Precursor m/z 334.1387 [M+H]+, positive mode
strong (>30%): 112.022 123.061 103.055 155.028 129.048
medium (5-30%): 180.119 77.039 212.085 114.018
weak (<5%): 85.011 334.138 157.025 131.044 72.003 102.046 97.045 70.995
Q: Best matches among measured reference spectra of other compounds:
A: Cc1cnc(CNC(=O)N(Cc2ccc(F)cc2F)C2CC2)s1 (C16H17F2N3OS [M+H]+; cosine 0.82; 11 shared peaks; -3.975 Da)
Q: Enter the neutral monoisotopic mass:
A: 333.1311
Q: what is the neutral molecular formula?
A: C17H20FN3OS
Q: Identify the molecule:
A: 1-cyclopropyl-1-[1-(2-fluorophenyl)ethyl]-3-[(5-methyl-1,3-thiazol-2-yl)methyl]urea
Q: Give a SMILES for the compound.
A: Cc1cnc(CNC(=O)N(C2CC2)C(C)c2ccccc2F)s1
Q: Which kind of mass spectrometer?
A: Bruker timsTOF Pro 2
Q: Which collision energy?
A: 20/40/60 eV combined
Q: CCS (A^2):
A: 175.8
